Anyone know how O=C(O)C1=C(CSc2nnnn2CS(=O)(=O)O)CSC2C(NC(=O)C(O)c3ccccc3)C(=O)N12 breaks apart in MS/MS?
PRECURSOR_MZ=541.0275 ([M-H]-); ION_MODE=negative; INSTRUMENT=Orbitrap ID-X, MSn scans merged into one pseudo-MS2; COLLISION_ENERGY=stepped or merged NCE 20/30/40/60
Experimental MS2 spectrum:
intermediate: m/z 135.982 134.987 132.971 102.997 73.970
dominant: m/z 541.026 [C18H17N6O8S3-] 497.036 [C17H17N6O6S3-] 262.006 194.964 80.965 [HO3S-] 79.957 [O3S-] 72.986
